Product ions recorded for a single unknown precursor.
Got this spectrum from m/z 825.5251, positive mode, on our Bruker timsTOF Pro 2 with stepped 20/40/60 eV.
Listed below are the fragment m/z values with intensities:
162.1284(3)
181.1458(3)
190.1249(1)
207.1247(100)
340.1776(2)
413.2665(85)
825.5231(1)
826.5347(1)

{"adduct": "[2M+H]+", "formula": "C22H32N6O2", "smiles": "C1CCCCc2nnc(CCNC(=O)NC(C(=O)N(CC)CC)c3ccccc3)n21"}
